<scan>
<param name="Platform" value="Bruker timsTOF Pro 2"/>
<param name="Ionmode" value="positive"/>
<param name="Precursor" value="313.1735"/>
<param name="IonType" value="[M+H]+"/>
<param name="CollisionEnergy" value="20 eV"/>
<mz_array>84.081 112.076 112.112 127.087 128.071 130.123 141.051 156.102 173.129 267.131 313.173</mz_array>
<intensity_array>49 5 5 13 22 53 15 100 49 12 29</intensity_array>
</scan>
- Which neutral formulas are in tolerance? C13H23F3N2O3 (+0.5 ppm), C15H27ClF2O2 (-1.7 ppm), C16H22F2N2O2 (+4.1 ppm), C15H30ClFOS (-8.9 ppm); 28 CHNOPSFCl formulas within 10 ppm
- Which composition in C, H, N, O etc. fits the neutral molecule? C16H22F2N2O2
- Product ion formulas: 173.129 C8H17N2O2+; 156.102 C8H14NO2+; 130.123 C7H16NO+
- List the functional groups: urea, benzene ring, piperidine, aryl fluoride
- Proposed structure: C(C)OC1CCCN(C(=O)NC(C)c2ccc(F)c(F)c2)C1
